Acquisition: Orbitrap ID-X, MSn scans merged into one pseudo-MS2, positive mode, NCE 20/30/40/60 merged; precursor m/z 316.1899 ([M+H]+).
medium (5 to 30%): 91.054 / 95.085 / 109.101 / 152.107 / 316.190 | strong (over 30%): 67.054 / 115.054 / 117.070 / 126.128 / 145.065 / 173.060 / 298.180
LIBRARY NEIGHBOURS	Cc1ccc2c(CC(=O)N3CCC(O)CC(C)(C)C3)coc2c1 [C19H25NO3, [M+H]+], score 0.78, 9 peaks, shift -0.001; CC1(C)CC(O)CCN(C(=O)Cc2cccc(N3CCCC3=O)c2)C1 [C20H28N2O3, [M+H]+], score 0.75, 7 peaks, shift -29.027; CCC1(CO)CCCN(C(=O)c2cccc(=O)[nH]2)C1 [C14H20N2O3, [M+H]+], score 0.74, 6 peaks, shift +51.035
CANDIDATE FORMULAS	C14H26ClN5O (+0.1 ppm), C13H26N5O2P (+0.7 ppm), C14H25F4NO2 (+1.5 ppm), C19H25NO3 (-2.6 ppm), C10H27FN5O3P (-3.0 ppm); 10 CHNOPSFCl formulas within 5 ppm
FORMULA	C19H25NO3
FRAGMENTS	298.180 C19H24NO2+; 145.065 C10H9O+; 126.128 C8H16N+
CLASS	Phenylpropanoic acids
NAME	Mitiglinide
SMILES	O=C(O)C(CC(=O)N1CC2CCCCC2C1)Cc1ccccc1
